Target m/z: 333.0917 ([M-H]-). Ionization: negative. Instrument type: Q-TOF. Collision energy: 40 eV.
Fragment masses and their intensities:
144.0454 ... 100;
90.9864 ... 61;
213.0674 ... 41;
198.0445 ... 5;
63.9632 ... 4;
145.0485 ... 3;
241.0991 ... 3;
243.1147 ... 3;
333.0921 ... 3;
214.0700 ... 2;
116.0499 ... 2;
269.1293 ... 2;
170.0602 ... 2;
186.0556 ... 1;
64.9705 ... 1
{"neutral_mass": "334.0987", "precursor_ion": "C16H17N2O4S-", "fragments": "213.0674 C12H9N2O2-; 198.0445 C11H6N2O2-; 144.0454 C9H6NO-; 90.9864 C2H3O2S-; 63.9632 O2S-", "formula": "C16H18N2O4S", "rdbe": "9", "groups": "amide, phenol, benzene ring, pyridine", "smiles": "CC1CCS(=O)(=O)CCN1C(=O)c1cccc2ccc(O)nc12"}
